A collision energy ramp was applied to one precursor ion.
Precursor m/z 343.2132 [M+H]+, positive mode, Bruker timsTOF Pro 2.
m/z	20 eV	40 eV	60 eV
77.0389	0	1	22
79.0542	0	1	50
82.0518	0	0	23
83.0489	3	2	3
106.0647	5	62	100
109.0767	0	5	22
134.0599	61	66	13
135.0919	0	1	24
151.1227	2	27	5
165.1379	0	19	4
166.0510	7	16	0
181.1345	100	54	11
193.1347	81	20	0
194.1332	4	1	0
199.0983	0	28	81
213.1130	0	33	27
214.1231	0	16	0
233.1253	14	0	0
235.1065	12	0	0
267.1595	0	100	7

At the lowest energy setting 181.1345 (C10H17N2O+) is the base peak; at the highest, 106.0647 (C7H8N+) is.
{"fragments": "267.1595 C16H19N4+, 193.1347 C11H17N2O+, 181.1345 C10H17N2O+, 165.1379 C10H17N2+, 151.1227 C9H15N2+, 135.0919 C8H11N2+, 134.0599 C8H8NO+, 109.0767 C6H9N2+", "formula": "C19H26N4O2", "smiles": "Cc1nn(C)c(C)c1C1OCCC1CNC(=O)c1cc[nH]c1C1CC1", "name": "2-cyclopropyl-N-{[(2S,3R)-2-(1,3,5-trimethyl-1H-pyrazol-4-yl)oxolan-3-yl]methyl}-1H-pyrrole-3-carboxamide"}
